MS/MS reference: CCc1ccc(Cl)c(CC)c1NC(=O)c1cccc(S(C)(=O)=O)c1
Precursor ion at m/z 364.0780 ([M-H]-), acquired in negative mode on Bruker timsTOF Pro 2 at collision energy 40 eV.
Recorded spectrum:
63.9625	71	O2S-
78.9859	999	CH3O2S-
92.0266	288
139.9945	132
155.0171	630	C7H7O2S-
193.0291	60
208.0531	219	C11H11ClNO-
267.0815	241
285.0931	387
346.0684	98	C18H17ClNO2S-
364.0788	259	C18H19ClNO3S-
CCS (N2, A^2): 187.8
